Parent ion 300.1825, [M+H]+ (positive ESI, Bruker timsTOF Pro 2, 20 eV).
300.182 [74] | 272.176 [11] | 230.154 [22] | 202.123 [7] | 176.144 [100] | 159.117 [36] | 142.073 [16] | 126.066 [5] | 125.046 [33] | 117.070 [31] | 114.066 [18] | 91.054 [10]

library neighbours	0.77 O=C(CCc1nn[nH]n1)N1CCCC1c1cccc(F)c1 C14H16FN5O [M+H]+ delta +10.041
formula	C16H21N5O
fragments	230.154 C15H20NO+; 202.123 C13H16NO+; 176.144 C12H18N+; 159.117 C12H15+; 142.073 C4H8N5O+; 125.046 C4H5N4O+; 117.070 C9H9+; 91.054 C7H7+
diagnostic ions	91.054 = benzyl/tropylium
smiles	CC1CCC(c2ccccc2)N(C(=O)CCc2nn[nH]n2)C1
